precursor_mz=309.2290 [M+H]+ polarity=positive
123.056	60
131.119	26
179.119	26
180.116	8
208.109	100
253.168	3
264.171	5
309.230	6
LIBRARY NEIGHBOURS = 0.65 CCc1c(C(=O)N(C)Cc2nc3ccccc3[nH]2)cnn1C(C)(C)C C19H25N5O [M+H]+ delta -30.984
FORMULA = C16H28N4O2
FRAGMENTS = 264.171 C14H22N3O2+; 208.109 C10H14N3O2+; 179.119 C10H15N2O+; 131.119 C6H15N2O+; 123.056 C6H7N2O+
SMILES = CCNC(=O)CN(CC)C(=O)c1c(C)nn(C(C)(C)C)c1C
INSTRUMENT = Bruker timsTOF Pro 2
COLLISION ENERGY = 20 eV
CCS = 180.1
